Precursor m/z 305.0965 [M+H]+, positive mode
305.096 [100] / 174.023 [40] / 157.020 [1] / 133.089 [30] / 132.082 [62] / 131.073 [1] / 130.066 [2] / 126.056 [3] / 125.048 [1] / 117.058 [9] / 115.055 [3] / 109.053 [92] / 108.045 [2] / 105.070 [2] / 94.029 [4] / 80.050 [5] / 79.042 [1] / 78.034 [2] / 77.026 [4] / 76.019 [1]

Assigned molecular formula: C15H16N2O3S. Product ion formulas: 174.023 C6H8NO3S+; 132.082 C9H10N+; 109.053 C6H7NO+. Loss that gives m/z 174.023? C9H9N. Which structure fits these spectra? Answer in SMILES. COc1ccc(S(=O)(=O)N2CCCc3ccccc32)cn1. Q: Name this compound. 1-[(6-methoxypyridin-3-yl)sulfonyl]-1,2,3,4-tetrahydroquinoline. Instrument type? Bruker timsTOF Pro 2. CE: 20/40/60 eV combined. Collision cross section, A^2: 166.5.
